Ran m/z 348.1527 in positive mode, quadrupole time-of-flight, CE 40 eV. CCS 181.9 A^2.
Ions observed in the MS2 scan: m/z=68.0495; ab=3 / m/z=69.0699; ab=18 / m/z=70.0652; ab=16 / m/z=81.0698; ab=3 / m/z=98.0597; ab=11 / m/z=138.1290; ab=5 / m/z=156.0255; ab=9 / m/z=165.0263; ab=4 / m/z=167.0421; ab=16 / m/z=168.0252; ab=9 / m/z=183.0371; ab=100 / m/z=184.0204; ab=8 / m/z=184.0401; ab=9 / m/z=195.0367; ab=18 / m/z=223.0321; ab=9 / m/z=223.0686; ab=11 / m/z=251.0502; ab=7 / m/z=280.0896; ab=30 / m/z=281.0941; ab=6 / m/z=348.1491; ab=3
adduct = [M+H]+
fragments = 280.0896 C13H12F2N3O2+, 223.0321 C10H5F2N2O2+, 195.0367 C9H5F2N2O+, 183.0371 C8H5F2N2O+, 167.0421 C8H5F2N2+, 98.0597 C5H8NO+, 70.0652 C4H8N+, 69.0699 C5H9+
formula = C18H19F2N3O2
rdbe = 10
groups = amide; benzene ring; pyrimidine; aryl fluoride
smiles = CC(C1CC1)N(C(=O)Cn1cnc2cc(F)c(F)cc2c1=O)C1CC1
